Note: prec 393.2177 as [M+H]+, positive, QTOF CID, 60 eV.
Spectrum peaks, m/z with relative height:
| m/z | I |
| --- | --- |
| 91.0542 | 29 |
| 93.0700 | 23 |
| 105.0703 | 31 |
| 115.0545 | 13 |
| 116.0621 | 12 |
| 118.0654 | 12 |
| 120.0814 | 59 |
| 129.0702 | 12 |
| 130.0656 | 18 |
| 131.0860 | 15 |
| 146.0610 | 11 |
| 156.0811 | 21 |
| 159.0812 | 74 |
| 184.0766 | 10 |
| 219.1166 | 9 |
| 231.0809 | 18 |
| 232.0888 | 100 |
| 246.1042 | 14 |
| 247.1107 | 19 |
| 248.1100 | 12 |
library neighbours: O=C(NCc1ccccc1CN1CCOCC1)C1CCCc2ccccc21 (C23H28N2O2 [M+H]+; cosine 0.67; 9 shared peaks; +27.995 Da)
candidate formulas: C24H28N2O3 (+1.1 ppm), C17H25FN8O2 (+5.0 ppm), C13H30F2N4O7 (+5.5 ppm), C12H28N10O3S (+9.6 ppm); 64 CHNOPSFCl formulas within 10 ppm
formula: C24H28N2O3
diagnostic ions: 91.0542 = benzyl/tropylium
smiles: Cc1ccc2c(CC(=O)NCc3ccccc3CN3CCOCC3)coc2c1C
